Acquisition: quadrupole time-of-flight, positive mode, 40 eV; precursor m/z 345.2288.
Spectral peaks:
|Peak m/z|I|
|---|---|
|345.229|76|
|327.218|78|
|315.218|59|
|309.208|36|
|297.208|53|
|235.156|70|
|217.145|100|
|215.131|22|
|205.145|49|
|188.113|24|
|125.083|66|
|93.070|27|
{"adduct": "[M+H]+", "precursor_ion": "C19H29N4O2+", "neutral_losses": "H2O (water) to 327.218; CH2O (formaldehyde) to 315.218; H4O2 (two waters) to 309.208", "formula": "C19H28N4O2", "rdbe": "8", "groups": "aniline nitrogen, pyrimidine", "smiles": "C1CC1C1OCCC1Nc1nc(NC2CCOC2C2CC2)ncc1C", "name": "N2,N4-bis(2-cyclopropyloxolan-3-yl)-5-methylpyrimidine-2,4-diamine"}
